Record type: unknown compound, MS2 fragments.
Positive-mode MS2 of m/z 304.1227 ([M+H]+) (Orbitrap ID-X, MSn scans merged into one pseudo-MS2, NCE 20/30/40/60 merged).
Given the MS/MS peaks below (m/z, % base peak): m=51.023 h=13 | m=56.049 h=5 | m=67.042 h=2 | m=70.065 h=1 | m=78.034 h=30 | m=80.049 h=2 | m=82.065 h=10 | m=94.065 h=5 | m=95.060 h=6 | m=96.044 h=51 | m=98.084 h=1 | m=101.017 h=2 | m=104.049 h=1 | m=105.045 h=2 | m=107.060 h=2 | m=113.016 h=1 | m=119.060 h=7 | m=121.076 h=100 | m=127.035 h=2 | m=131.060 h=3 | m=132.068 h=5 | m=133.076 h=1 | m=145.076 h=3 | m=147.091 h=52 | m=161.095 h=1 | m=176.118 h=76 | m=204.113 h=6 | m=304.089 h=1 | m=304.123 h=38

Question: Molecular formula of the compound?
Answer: C14H17N5OS
Question: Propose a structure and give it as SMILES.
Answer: c1cccc(N2CCN(CC(=O)Nc3nccs3)CC2)n1
